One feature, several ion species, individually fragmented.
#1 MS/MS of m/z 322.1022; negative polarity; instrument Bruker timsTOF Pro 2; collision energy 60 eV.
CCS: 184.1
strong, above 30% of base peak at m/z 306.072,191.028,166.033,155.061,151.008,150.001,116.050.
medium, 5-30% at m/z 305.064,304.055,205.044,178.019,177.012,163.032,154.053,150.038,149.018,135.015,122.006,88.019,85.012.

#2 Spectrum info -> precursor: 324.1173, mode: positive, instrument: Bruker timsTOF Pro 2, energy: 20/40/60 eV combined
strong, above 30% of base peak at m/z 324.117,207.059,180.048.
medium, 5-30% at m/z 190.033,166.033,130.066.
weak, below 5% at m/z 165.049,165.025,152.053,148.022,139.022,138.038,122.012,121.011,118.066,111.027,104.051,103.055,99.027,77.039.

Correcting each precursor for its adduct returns 323.1095 from 322.1022 as [M-H]-, 323.1100 from 324.1173 as [M+H]+.
What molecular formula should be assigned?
C18H17N3OS
Top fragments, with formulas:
from the [M+H]+ precursor, 207.059 C10H11N2OS+; 190.033 C10H8NOS+; 130.066 C9H8N+
2D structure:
CCc1c(C)sc2nc(Cc3c[nH]c4ccccc34)[nH]c(=O)c12
